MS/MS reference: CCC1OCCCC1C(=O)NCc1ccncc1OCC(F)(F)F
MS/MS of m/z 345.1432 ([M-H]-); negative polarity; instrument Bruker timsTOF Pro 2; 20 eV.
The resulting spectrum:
mz: 133.038, int: 2
mz: 145.041, int: 7 <C8H5N2O->
mz: 147.036, int: 100
mz: 163.030, int: 5
mz: 165.047, int: 6 <C8H6FN2O->
mz: 180.103, int: 76
mz: 285.125, int: 32 <C16H17N2O3->
mz: 305.132, int: 13 <C16H18FN2O3->
mz: 345.144, int: 3 <C16H20F3N2O3->
Ion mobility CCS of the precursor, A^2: 173.7
